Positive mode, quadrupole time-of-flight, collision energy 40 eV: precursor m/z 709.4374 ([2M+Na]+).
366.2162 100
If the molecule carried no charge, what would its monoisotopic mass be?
343.2260
Candidate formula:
C20H29N3O2
